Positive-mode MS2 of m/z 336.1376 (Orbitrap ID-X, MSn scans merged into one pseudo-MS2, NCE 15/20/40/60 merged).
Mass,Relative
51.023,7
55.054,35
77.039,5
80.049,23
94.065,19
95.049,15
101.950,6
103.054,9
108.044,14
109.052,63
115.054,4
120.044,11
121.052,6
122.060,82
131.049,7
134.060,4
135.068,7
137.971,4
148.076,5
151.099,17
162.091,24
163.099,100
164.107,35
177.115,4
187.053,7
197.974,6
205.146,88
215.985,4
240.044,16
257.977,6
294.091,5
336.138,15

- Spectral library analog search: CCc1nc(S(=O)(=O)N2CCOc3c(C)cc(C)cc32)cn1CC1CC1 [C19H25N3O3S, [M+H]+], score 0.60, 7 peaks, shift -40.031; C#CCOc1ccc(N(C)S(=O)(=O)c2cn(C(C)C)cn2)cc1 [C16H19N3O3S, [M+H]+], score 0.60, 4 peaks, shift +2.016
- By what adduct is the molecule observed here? [M+H]+
- Monoisotopic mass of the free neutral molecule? 335.1304
- Molecular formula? C16H21N3O3S
- Give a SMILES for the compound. CC(C)Oc1ccccc1NS(=O)(=O)c1ccnn1C1CCC1
